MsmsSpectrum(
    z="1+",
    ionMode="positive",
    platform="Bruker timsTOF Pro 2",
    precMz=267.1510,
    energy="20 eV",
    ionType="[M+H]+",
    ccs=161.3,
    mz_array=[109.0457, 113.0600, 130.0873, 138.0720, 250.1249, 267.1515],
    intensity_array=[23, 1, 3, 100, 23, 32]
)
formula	C14H19FN2O2
smiles	C(NCc1cccc(F)c1)C1(C(N)=O)CCOCC1
name	4-({[(3-fluorophenyl)methyl]amino}methyl)oxane-4-carboxamide
